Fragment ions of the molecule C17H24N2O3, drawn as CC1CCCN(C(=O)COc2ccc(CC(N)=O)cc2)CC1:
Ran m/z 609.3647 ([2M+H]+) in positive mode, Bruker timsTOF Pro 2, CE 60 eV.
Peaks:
s 30-100%: 112.1127 [C7H14N+], 154.1235 [C9H16NO+], 260.1644 [C16H22NO2+], 288.1592 [C17H22NO3+]. m 5-30%: 114.1268 [C7H16N+], 140.1079 [C8H14NO+], 147.0446 [C9H7O2+], 305.1848 [C17H25N2O3+]. w 0-5%: 98.0958 [C6H12N+], 119.0496 [C8H7O+], 126.0916 [C7H12NO+], 126.1288 [C8H16N+], 164.0686.
CCS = 251.2
